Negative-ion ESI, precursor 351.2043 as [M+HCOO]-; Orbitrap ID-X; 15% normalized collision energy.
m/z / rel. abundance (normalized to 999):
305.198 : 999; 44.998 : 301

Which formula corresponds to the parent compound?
C16H26N4O2
Identify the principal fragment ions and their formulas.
305.198 C16H25N4O2-
Best-matching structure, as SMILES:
CC(C)C(N)C(=O)NCC(=O)NCCN(C)c1ccccc1
